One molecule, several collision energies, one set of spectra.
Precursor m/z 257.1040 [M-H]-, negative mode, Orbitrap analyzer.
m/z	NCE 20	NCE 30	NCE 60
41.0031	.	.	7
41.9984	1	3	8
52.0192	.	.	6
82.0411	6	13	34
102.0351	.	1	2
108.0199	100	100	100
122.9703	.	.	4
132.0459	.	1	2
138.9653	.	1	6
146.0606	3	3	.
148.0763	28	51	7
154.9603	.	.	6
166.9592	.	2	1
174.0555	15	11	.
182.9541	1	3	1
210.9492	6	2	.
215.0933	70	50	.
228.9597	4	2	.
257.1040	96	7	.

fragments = 215.0933 C11H11N4O-; 174.0555 C10H8NO2-; 148.0763 C9H10NO-; 108.0199 C4H2N3O-; 82.0411 C3H4N3-
formula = C13H14N4O2
smiles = c1ccccc1C(NC(C)=O)C(=O)Nc1ccn[nH]1
